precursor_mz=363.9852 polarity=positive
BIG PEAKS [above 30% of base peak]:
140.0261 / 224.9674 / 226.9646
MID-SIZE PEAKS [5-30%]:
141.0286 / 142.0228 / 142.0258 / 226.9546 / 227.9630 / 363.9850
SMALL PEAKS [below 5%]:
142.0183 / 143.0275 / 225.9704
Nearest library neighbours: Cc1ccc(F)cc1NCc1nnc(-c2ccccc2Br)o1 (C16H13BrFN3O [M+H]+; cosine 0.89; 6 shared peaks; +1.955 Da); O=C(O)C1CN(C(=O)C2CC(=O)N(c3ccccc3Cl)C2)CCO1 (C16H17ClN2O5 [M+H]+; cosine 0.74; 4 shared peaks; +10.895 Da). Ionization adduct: [M+H]+. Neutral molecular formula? C15H11BrClN3O. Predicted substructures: aniline nitrogen, benzene ring, aryl chloride, aryl bromide. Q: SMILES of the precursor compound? c1(Cl)ccccc1NCc1nnc(-c2ccccc2Br)o1. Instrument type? Bruker timsTOF Pro 2. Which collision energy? 20 eV. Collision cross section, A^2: 168.8.
